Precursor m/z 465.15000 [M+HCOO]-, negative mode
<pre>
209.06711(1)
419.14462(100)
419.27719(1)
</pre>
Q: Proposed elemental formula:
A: C21H25FN2O4S
Q: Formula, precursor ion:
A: C22H26FN2O6S-
Q: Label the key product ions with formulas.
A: 419.14462 C21H24FN2O4S-
Q: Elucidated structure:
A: O=C(COc1ccccc1)N1CCC(CNS(=O)(=O)Cc2cccc(F)c2)CC1
Q: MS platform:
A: Orbitrap ID-X
Q: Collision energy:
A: NCE 20%
